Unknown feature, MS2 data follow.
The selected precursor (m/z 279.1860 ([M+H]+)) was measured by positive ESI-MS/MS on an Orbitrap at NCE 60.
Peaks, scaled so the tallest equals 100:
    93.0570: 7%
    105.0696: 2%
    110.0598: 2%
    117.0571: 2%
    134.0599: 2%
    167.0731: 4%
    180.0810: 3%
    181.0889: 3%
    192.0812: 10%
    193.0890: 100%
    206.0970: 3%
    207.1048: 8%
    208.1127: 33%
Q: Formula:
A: C19H22N2
Q: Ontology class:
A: Benzenoids > Benzene and substituted derivatives > Styrenes
Q: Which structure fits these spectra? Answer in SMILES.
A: C(=CCN1CCCC1)(c1ccc(C)cc1)c1ccccn1
Q: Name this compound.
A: triprolidine
